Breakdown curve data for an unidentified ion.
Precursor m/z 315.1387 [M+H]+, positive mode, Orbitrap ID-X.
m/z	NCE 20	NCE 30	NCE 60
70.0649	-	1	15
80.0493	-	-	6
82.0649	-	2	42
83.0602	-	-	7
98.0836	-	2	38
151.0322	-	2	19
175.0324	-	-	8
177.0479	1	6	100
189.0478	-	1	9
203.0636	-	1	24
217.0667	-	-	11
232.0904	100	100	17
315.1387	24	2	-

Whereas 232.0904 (C12H14N3S+) is the most intense fragment under gentle conditions, 177.0479 (C9H9N2S+) prevails under harsh ones.
1. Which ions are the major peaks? 232.0904 C12H14N3S+, 217.0667 C11H11N3S+, 203.0636 C11H11N2S+, 177.0479 C9H9N2S+, 151.0322 C7H7N2S+, 98.0836 C5H10N2+, 82.0649 C5H8N+, 70.0649 C4H8N+
2. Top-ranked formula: C15H18N6S
3. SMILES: Cn1ncnc1CN1CCN(c2nsc3ccccc23)CC1
